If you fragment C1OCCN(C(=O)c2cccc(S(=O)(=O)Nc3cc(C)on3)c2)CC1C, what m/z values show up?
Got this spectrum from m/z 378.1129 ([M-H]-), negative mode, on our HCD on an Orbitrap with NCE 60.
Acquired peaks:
mz,intensity
63.962,6
71.050,9
119.050,9
121.030,42
146.061,3
218.119,100
234.114,9
282.081,7
